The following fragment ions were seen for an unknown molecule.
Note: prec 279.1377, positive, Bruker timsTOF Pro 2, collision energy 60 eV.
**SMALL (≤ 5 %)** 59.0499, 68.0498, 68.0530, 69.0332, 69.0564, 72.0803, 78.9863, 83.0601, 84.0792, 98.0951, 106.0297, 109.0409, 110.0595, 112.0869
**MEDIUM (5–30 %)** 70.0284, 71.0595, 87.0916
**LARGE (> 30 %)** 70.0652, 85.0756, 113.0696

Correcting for [M+H]+, the parent compound comes out at 279.1377 - 1.0073 = 278.1304 Da.
Mass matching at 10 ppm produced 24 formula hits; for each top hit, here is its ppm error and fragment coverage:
C10H20FN4O2P -1.3 ppm, 99%
C11H22N2O4S +1.4 ppm, 98%
C9H19FN6OS -7.5 ppm, 99%
C11H22N2O4S or C10H20FN4O2P? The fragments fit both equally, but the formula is C11H22N2O4S (+1.4 ppm, RDBE 2).
Going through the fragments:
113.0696 C5H9N2O+, loss of C6H14O3S
87.0916 C4H11N2+, loss of C7H12O4S
85.0756 C4H9N2+, loss of C7H14O4S
70.0652 C4H8N+, loss of C7H15NO4S
70.0284 C3H4NO+, loss of C8H19NO3S
Explained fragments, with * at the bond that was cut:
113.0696 *C(=O)N1CCN(*)CC1
87.0916 *N1CCN(*)CC1
85.0756 *N1CCN(*)CC1
Answer: C11H22N2O4S, CCOC(CC)C(=O)N1CCN(S(C)(=O)=O)CC1
